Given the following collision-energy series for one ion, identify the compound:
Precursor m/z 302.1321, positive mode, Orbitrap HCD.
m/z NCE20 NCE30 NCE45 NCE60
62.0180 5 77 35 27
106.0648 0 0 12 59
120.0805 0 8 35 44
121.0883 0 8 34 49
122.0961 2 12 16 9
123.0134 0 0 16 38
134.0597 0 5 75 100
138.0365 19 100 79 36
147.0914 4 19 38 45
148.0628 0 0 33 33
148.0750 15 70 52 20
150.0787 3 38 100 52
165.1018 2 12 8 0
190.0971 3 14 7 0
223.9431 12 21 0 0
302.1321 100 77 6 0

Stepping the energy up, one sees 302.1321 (C16H20N3OS+) lose its lead to 134.0597 (C8H8NO+).
{"adduct": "[M+H]+", "fragments": "190.0971 C10H12N3O+; 165.1018 C9H13N2O+; 150.0787 C8H10N2O+; 148.0750 C9H10NO+; 148.0628 C8H8N2O+; 147.0914 C9H11N2+; 138.0365 C7H8NS+; 134.0597 C8H8NO+", "formula": "C16H19N3OS", "name": "3-(dimethylamino)-N'-[(5-ethyl-2-thienyl)methylene]benzohydrazide", "smiles": "CCc1ccc(C=NNC(=O)c2cccc(N(C)C)c2)s1"}
